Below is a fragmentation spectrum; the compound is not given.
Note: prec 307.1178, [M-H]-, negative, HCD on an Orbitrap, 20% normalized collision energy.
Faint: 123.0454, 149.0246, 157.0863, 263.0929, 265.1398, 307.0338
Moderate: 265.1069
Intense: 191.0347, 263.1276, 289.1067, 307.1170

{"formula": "C16H20O6", "np_class": "Polyketides / Macrolides / Zearalenones", "smiles": "CC1CCCC(O)CC(=O)c2c(O)cc(O)cc2CC(=O)O1", "main_family": "Pleosporaceae"}
